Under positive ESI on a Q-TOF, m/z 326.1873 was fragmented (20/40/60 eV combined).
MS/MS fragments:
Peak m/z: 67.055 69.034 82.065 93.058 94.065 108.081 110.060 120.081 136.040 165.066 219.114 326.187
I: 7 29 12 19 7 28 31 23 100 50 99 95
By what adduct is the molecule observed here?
[M+H]+
Which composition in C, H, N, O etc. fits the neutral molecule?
C19H23N3O2
Please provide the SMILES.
CN(c1ccccc1)C1CCN(C(=O)c2cc(C3CC3)on2)CC1
